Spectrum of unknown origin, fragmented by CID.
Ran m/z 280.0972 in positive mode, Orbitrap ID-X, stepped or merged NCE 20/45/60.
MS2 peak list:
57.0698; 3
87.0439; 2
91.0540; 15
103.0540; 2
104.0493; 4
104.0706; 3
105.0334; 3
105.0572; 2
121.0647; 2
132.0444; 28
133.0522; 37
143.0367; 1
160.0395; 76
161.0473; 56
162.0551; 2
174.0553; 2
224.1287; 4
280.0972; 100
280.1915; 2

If [M+H]+ is correct, the neutral compound is 280.0972 - 1.0073 = 279.0899 Da.
Considering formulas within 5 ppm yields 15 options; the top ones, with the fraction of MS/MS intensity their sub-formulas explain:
C10H13N7OS -1.1 ppm, 97%
C17H13NO3 +1.4 ppm, 98%
C14H14FNO4 -2.7 ppm, 98%
C7H11F2N7O3 +2.8 ppm, 98%
C12H14ClN5O +4.4 ppm, 97%
Coverage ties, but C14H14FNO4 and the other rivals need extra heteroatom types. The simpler C17H13NO3 is right (+1.4 ppm; RDBE 12).
Fragment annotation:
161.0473 C9H7NO2+, loss of C8H7O
160.0395 C9H6NO2+, loss of C8H8O
133.0522 C8H7NO+, loss of C9H7O2
132.0444 C8H6NO+, loss of C9H8O2
105.0334 C7H5O+, loss of C10H9NO2; benzoyl
91.0540 C7H7+, loss of C10H7NO3
We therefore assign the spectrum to O=C(COc1cccc2c(=O)[nH]ccc12)c1ccccc1, a compound of formula C17H13NO3.
Is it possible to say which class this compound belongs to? Organooxygen compounds / Carbonyl compounds
